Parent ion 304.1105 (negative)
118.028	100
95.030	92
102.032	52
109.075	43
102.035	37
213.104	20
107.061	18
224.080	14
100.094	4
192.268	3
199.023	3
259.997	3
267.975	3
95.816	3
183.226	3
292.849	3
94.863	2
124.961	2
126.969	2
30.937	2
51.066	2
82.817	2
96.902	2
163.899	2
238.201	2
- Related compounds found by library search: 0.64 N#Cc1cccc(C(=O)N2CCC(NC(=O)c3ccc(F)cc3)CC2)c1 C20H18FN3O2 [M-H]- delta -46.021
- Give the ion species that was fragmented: [M-H]-
- Predicted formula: C15H16FN3O3
- What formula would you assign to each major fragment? 118.028 C7H4NO-; 109.075 C6H9N2-; 107.061 C6H7N2-; 102.035 C7H4N-; 95.030 C6H4F-
- RDBE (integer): 9
- Give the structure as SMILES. Cc1nn(C)c(C)c1C(=O)NC(C(=O)O)c1ccccc1F
- Instrument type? Bruker timsTOF Pro 2
- CE: 40 eV
- Collision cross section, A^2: 245.3
